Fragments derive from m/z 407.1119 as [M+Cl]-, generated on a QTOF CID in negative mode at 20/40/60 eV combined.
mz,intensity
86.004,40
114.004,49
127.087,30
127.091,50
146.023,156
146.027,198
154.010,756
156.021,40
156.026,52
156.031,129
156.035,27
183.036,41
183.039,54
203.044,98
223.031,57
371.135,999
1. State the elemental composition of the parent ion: C16H19ClF3N4O3-
2. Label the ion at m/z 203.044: C8H6F3N2O-
3. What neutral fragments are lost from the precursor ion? ClH (hydrogen chloride) to 371.135
4. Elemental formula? C16H19F3N4O3
5. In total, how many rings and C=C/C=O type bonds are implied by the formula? 8
6. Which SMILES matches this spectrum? NC(=O)C1CCN(CC(=O)NCC(=O)Nc2ccc(F)c(F)c2F)CC1
